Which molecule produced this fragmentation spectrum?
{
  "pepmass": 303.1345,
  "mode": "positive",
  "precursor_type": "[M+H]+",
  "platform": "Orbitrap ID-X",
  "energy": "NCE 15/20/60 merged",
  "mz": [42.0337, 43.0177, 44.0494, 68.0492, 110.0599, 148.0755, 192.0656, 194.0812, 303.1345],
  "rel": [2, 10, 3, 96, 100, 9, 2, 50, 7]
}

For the [M+H]+ case the neutral comes to 303.1345 - 1.0073 = 302.1272 Da.
21 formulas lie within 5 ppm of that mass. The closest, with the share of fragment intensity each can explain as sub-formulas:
C9H18N8O2S -0.4 ppm, 100%
C16H18N2O4 +1.9 ppm, 100%
C14H20F2N2OS +2.6 ppm, 100%
C11H19ClN6O2 +4.7 ppm, 100%
Fragment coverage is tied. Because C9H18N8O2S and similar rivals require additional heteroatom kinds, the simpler C16H18N2O4 is chosen (+1.9 ppm; RDBE 9).
Fragment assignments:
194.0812 C10H12NO3+, loss of C6H7NO
148.0755 C9H10NO+, loss of C7H9NO3
110.0599 C6H8NO+, loss of C10H11NO3
68.0492 C4H6N+, loss of C12H13NO4
43.0177 C2H3O+, loss of C14H16N2O3
Answer: C16H18N2O4, Cc1noc(C)c1CN1CCOc2ccccc2C1C(=O)O
